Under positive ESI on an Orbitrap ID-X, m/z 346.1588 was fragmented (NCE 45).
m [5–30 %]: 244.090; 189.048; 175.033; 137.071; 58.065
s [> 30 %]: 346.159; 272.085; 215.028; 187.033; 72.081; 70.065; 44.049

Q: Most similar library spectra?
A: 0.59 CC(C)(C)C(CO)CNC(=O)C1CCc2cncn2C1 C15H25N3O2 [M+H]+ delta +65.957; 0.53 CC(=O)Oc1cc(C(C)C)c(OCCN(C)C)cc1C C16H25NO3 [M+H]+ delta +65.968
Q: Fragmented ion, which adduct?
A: [M+H]+
Q: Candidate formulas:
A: C11H23N9S2 (-0.8 ppm), C18H23N3O2S (+1.2 ppm), C17H25ClFNO3 (+2.4 ppm), C15H21F2N3O4 (+4.4 ppm); 28 CHNOPSFCl formulas within 5 ppm
Q: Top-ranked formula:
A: C18H23N3O2S
Q: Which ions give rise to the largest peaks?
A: 272.085 C14H14N3OS+, 215.028 C11H7N2OS+, 44.049 C2H6N+
Q: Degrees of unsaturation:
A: 9
Q: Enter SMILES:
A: CCCCOCCCN1CC(=O)C(c2nc3ccccc3s2)=C1N
Q: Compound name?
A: (Chimeric precursor selection)
